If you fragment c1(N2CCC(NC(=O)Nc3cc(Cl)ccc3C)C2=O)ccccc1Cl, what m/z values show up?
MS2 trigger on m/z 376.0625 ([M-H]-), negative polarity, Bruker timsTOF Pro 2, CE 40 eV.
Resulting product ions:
140.0274, 999 <C7H7ClN->; 126.0117, 414 <C6H5ClN->; 152.0282, 132 <C8H7ClN->; 333.0543, 103 <C17H15Cl2N2O->; 165.0237, 87; 164.0278, 84 <C9H7ClN->; 166.0045, 62; 206.0383, 39 <C11H9ClNO->; 249.0436, 24 <C12H10ClN2O2->
